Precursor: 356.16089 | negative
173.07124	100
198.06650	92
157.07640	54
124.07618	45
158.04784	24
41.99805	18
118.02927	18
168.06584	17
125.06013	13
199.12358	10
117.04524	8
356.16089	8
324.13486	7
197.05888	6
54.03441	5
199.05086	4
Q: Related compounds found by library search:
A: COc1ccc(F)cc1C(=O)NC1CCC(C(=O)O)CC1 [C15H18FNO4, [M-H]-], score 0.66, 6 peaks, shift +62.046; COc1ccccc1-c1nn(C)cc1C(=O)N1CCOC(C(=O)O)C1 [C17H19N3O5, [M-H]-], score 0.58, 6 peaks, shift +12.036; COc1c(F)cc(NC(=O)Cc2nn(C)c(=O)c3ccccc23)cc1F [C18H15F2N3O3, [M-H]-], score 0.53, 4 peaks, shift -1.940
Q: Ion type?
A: [M-H]-
Q: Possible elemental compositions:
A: C17H25F2N3OS (-1.3 ppm), C19H23N3O4 (-1.9 ppm), C10H25FN7O4P (-2.2 ppm), C12H20FN9O3 (+2.4 ppm), C13H28ClN3O6 (+4.2 ppm); 26 CHNOPSFCl formulas within 5 ppm
Q: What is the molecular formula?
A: C19H23N3O4
Q: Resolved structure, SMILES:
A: c1(C(=O)NC2CCC(C(=O)O)CC2)cn(C)nc1-c1ccccc1OC
Q: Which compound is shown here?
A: 4-[3-(2-methoxyphenyl)-1-methyl-1H-pyrazole-4-amido]cyclohexane-1-carboxylic acid
Q: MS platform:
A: Orbitrap ID-X
Q: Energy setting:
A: NCE 45%
